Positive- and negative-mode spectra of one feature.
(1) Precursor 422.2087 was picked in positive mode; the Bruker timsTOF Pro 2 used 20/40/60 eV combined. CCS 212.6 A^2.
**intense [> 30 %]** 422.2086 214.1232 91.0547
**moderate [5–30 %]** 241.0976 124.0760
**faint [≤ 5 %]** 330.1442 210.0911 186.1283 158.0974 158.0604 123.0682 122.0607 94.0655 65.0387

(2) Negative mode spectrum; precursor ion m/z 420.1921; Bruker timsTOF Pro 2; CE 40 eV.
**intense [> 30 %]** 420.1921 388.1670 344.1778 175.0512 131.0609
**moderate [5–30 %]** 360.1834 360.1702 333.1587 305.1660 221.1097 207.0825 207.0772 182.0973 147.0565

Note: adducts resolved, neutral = 421.2014 from 422.2087 as [M+H]+, 421.1994 from 420.1921 as [M-H]-.
FORMULA: C24H27N3O4
FRAGMENTS: from the [M+H]+ precursor, 241.0976 C14H13N2O2+, 214.1232 C14H16NO+, 124.0760 C7H10NO+, 122.0607 C7H8NO+, 91.0547 C7H7+
SMILES: COC(=O)CNC(=O)c1cccc(NC(=O)C2C3CC2CN(Cc2ccccc2)C3)c1
